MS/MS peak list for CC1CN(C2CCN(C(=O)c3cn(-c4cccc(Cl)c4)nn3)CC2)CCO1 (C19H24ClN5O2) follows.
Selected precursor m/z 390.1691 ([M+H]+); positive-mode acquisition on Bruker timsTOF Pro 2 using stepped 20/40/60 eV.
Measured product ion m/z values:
128.1081;8.8,138.0113;5.0,140.1080;30.7,150.0116;14.3,178.0078;22.4,180.0220;49.1,183.1137;18.4,390.1696;100.0
CCS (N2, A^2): 193.9
